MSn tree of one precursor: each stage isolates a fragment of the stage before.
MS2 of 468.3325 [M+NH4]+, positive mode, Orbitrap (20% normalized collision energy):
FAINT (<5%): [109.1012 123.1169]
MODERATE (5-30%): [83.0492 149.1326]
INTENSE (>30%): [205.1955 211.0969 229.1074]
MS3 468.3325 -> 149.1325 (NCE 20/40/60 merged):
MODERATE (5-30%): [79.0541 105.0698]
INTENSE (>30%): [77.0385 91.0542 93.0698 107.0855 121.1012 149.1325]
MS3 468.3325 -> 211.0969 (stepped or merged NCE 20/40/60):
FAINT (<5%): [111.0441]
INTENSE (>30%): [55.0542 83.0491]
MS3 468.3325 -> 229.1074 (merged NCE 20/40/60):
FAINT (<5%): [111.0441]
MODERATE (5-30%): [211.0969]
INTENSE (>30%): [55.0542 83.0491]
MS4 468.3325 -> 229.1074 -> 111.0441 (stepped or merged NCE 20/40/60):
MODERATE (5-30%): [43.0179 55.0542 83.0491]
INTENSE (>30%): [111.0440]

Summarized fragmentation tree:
C26H46NO6+ -(C15H29NO6)-> C11H17+
C26H46NO6+ -(C15H31NO2)-> C11H15O4+
C26H46NO6+ -(C15H29NO)-> C11H17O5+ -(C5H10O3)-> C6H7O2+
1. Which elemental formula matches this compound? C26H42O6
2. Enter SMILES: C=C1CCCC2(C)CCC(C(C)(C)OC3OC(C)C(O)C(O)C3OC(=O)C(C)=CC)CC12
